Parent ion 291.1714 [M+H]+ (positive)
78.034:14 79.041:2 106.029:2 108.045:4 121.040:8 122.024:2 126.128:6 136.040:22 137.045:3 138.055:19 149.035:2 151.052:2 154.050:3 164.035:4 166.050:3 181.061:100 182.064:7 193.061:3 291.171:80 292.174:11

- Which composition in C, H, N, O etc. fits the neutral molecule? C16H22N2O3
- Which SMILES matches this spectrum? COC(=O)c1cncc(C(=O)NCC2C(C)(C)C2(C)C)c1
- Which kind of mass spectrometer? Bruker timsTOF Pro 2
- Energy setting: 20/40/60 eV combined
